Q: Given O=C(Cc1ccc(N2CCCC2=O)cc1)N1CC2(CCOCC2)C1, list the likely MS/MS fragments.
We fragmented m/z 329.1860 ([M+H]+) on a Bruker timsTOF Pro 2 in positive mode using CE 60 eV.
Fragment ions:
  peak 91.0550 11
  peak 106.0656 85
  peak 118.0658 16
  peak 119.0732 17
  peak 131.0862 22
  peak 144.0808 8
  peak 146.0968 14
  peak 174.0917 100
